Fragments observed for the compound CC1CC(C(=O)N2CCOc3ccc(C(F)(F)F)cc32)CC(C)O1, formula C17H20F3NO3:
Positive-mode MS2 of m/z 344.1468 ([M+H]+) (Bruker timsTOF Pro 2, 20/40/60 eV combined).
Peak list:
big peaks (over 30%): 344.147 [C17H21F3NO3+]	326.137 [C17H19F3NO2+]	202.048 [C9H7F3NO+]	188.033 [C8H5F3NO+]	174.053 [C8H7F3N+]	141.092 [C8H13O2+]	95.086 [C7H11+]
mid-size peaks (5 to 30%): 284.090 [C14H13F3NO2+]	256.095 [C13H13F3NO+]	240.064 [C12H9F3NO+]	230.043 [C10H7F3NO2+]	204.064 [C9H9F3NO+]	154.047	133.027 [C6H4F3+]	127.036	123.081 [C8H11O+]	113.097 [C7H13O+]	97.102 [C7H13+]	83.050 [C5H7O+]	69.071 [C5H9+]
Collision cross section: 175.2
